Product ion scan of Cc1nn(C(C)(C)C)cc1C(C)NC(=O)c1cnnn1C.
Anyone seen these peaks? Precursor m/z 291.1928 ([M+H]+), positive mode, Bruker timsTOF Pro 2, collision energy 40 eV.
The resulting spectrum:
153.079   0.02 C6H9N4O+; 152.083   0.06 C7H10N3O+; 127.062   0.13 C4H7N4O+; 109.077   1.00 C6H9N2+; 107.061   0.02 C6H7N2+; 84.057   0.04 C3H6N3+; 83.061   0.05 C4H7N2+; 82.030   0.04
